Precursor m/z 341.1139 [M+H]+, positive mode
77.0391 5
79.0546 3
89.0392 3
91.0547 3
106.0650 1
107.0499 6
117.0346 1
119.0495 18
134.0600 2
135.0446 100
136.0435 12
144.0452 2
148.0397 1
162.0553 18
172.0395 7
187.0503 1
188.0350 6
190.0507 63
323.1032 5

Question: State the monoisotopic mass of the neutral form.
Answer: 340.1059
Question: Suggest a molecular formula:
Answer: C18H16N2O5
Question: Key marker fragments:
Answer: 91.0547 = benzyl/tropylium, 77.0391 = phenyl
Question: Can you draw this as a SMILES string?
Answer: CC1Oc2c(cccc2C(=O)NCc2cccc(C(=O)O)c2)NC1=O
Question: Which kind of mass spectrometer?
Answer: Bruker timsTOF Pro 2
Question: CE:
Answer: 40 eV
Question: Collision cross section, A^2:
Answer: 182.3
